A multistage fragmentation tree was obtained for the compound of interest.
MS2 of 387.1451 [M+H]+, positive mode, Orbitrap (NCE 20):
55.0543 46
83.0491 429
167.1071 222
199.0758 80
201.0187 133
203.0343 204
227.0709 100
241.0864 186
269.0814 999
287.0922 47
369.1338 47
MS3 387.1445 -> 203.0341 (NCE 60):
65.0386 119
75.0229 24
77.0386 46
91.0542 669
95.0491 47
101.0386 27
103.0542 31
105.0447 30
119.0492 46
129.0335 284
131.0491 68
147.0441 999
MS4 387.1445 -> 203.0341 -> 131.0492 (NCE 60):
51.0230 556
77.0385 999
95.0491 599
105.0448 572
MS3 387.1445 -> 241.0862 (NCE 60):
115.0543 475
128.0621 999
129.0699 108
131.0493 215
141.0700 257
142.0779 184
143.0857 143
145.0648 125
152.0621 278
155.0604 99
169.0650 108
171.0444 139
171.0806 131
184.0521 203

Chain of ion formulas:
C21H23O7+ -(C10H16O3)-> C11H7O4+ -(C2O3)-> C9H7O+
C21H23O7+ -(C6H10O4)-> C15H13O3+
Question: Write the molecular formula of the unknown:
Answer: C21H22O7
Question: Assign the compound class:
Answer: Phenylpropanoids and polyketides > Coumarins and derivatives > Furanocoumarins
Question: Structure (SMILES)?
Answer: CC=C(C)C(=O)OC(COc1c2occc2cc2ccc(=O)oc12)C(C)(C)O
Question: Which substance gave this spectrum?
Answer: Tomasin
